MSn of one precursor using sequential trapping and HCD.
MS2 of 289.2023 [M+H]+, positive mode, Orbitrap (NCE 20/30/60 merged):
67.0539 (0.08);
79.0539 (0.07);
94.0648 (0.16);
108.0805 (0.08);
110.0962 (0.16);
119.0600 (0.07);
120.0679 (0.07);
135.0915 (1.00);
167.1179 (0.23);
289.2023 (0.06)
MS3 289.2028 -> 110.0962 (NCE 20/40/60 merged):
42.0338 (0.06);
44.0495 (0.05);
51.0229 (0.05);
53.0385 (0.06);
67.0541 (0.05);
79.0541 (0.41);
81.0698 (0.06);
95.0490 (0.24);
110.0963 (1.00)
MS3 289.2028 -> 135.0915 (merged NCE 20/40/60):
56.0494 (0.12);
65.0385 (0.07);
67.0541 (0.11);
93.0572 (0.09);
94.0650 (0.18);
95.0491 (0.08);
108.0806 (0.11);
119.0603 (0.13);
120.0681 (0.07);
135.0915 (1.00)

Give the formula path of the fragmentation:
C16H25N4O+ -(C9H13N3O)-> C7H12N+
C16H25N4O+ -(C8H14N2O)-> C8H11N2+
Which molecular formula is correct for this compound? C16H24N4O
Predicted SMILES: N1CC2(CCCC2)C1C(=O)NCc1c(C2CC2)cnn1C
